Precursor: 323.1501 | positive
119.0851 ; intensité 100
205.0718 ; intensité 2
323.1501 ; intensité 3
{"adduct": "[M+H]+", "neutral_mass": "322.1430", "formula": "C18H18N4O2", "fragments": "119.0851 C9H11+", "rdbe": "12", "name": "N-[(4-ETHYLPHENYL)METHYL]-2-[5-(PYRIDIN-2-YL)-1,3,4-OXADIAZOL-2-YL]ACETAMIDE", "smiles": "CCc1ccc(CNC(=O)Cc2nnc(-c3ccccn3)o2)cc1", "instrument": "Orbitrap ID-X", "collision_energy": "NCE 20"}
